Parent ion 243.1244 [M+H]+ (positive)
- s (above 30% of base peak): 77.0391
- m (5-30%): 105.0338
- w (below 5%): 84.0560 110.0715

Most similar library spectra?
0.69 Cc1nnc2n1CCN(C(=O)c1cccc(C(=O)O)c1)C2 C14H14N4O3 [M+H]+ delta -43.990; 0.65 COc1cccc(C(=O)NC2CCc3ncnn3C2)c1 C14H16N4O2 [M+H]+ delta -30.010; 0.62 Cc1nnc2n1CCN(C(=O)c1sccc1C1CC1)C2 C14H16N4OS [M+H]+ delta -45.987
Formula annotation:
C13H14N4O
Proposed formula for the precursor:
C13H15N4O+
Are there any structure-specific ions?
105.0338 = benzoyl, 77.0391 = phenyl
How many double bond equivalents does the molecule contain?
9
Any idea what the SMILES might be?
c12nc(C)nn1CCN(C(=O)c1ccccc1)C2
Instrument:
Bruker timsTOF Pro 2
Which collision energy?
60 eV
CCS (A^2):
156.6
